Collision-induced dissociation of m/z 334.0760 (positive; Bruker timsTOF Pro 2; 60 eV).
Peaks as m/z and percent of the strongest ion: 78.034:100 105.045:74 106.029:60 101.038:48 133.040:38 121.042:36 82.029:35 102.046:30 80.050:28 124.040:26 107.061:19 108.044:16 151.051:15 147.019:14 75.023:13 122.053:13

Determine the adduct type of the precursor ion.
[M+H]+
Candidate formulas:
C16H13ClFN3O2 (+2.1 ppm), C13H17ClFN3O2S (-8.0 ppm), C17H16FNOS2 (+9.0 ppm); 76 CHNOPSFCl formulas within 10 ppm
Deduce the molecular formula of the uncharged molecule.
C16H13ClFN3O2
Q: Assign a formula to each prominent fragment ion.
147.019 C7H3N2O2+, 133.040 C7H5N2O+, 107.061 C6H7N2+, 105.045 C6H5N2+, 101.038 C8H5+
Neutral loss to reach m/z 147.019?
C9H11ClFN
Chemical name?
N-[1-(3-chloro-4-fluorophenyl)ethyl]-3-methyl-[1,2]oxazolo[5,4-b]pyridine-5-carboxamide
Deduced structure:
Cc1noc2ncc(C(=O)NC(C)c3ccc(F)c(Cl)c3)cc12
